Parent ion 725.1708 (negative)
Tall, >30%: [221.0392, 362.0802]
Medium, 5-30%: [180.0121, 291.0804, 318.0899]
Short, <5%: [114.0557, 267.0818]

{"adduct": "[2M-H]-", "formula": "C16H17N3O5S", "precursor_ion": "C32H33N6O10S2-", "groups": "carboxylic acid; amide; sulfone; benzene ring; pyrrolidine; pyrazole", "smiles": "CS(=O)(=O)c1ccccc1-n1cc(C(=O)N2CCCC2C(=O)O)cn1", "instrument": "Bruker timsTOF Pro 2", "collision_energy": "stepped 20/40/60 eV", "ccs": "243.1"}
